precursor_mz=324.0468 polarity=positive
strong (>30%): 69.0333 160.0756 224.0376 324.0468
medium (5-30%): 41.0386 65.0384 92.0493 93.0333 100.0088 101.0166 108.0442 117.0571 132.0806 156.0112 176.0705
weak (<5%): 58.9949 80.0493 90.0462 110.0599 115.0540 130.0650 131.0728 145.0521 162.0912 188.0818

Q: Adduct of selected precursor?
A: [M+H]+
Q: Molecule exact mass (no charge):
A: 323.0398
Q: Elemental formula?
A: C13H13N3O3S2
Q: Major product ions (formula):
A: 224.0376 C10H10NO3S+, 160.0756 C10H10NO+, 69.0333 C4H5O+
Q: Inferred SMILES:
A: O=C(Nc1ccc(S(=O)(=O)Nc2nccs2)cc1)C1CC1
Q: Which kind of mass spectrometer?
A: Orbitrap ID-X, MSn scans merged into one pseudo-MS2
Q: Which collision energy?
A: stepped or merged NCE 20/30/40/60
